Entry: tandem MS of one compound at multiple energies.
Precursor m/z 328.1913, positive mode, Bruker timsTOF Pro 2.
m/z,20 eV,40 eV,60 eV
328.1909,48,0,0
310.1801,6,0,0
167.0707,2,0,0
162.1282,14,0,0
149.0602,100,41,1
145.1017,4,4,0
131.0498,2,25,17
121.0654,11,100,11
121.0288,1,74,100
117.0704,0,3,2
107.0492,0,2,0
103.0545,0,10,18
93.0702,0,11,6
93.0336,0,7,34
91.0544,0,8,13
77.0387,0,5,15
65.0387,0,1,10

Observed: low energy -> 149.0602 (C9H9O2+) base peak; high energy -> 121.0288 (C7H5O2+) base peak.
{"adduct": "[M+H]+", "fragments": "162.1282 C11H16N+; 149.0602 C9H9O2+; 131.0498 C9H7O+; 121.0654 C8H9O+; 121.0288 C7H5O2+; 103.0545 C8H7+; 93.0702 C7H9+; 93.0336 C6H5O+", "formula": "C20H25NO3", "smiles": "CCOc1ccccc1C(=O)NCC(C)(CO)Cc1ccccc1", "name": "N-(2-benzyl-3-hydroxy-2-methylpropyl)-2-ethoxybenzamide"}
